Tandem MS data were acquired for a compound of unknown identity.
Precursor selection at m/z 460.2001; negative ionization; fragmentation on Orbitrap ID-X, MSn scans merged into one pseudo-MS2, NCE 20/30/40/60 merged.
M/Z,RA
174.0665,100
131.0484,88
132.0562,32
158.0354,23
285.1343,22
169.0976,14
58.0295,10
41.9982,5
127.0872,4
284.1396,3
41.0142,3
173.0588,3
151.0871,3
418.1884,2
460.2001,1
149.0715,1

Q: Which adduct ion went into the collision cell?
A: [M-H]-
Q: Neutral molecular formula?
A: C25H27N5O4
Q: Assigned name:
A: N-[4-(5-{1-[2-(4-ACETAMIDOPHENYL)ACETYL]PIPERIDIN-3-YL}-1,2,4-OXADIAZOL-3-YL)PHENYL]ACETAMIDE
Q: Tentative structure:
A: CC(=O)Nc1ccc(CC(=O)N2CCCC(c3nc(-c4ccc(NC(C)=O)cc4)no3)C2)cc1
